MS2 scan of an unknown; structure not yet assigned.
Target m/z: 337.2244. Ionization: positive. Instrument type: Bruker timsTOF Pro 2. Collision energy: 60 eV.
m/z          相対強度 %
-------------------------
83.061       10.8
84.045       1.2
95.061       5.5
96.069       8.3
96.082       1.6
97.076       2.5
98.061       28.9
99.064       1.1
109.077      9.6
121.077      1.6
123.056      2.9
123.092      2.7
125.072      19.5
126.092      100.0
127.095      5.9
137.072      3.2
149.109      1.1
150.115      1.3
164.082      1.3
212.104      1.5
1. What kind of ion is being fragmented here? [M+H]+
2. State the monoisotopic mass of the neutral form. 336.2161
3. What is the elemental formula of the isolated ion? C17H29N4O3+
4. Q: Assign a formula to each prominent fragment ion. 126.092 C7H12NO+; 125.072 C6H9N2O+; 109.077 C6H9N2+; 98.061 C5H8NO+; 83.061 C4H7N2+
5. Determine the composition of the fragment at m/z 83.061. C4H7N2+
6. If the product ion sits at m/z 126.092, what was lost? C10H17N3O2
7. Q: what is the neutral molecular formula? C17H28N4O3
8. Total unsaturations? 6
9. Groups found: amide; tertiary amine; morpholine; imidazole
10. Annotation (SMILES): CCN1CCOC(CNC(=O)COCC2CC2)C1c1cncn1C
